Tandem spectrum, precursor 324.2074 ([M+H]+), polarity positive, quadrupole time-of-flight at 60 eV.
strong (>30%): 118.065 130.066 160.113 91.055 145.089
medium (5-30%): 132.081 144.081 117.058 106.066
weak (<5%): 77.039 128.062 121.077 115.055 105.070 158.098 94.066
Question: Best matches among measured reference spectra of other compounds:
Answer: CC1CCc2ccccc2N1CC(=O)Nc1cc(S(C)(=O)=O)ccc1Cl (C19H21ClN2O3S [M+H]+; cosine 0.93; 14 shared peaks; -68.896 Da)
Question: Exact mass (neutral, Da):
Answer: 323.1998
Question: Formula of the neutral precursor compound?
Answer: C20H25N3O
Question: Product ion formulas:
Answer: 160.113 C11H14N+, 145.089 C10H11N+, 144.081 C10H10N+, 132.081 C9H10N+, 130.066 C9H8N+, 118.065 C8H8N+, 117.058 C8H7N+, 91.055 C7H7+
Question: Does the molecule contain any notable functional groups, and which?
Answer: amide; aniline nitrogen; benzene ring; pyridine
Question: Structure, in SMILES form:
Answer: Cc1cncc(CNC(=O)CCN2c3ccccc3CCC2C)c1
